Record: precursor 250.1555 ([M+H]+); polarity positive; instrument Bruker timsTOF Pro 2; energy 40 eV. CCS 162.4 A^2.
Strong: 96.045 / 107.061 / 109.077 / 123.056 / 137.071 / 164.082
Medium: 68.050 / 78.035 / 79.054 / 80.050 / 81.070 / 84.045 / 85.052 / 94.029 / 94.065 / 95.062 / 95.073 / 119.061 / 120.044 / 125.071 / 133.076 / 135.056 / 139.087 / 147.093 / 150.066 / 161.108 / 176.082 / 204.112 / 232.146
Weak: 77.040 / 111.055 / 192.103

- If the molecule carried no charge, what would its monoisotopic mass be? 249.1477
- Deduce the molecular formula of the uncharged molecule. C13H19N3O2
- Identify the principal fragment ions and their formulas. 164.082 C8H10N3O+, 137.071 C7H9N2O+, 109.077 C6H9N2+, 107.061 C6H7N2+, 96.045 C5H6NO+
- Resolved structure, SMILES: C1CCC1C(O)CN1Cc2nc(C)nc(O)c2C1
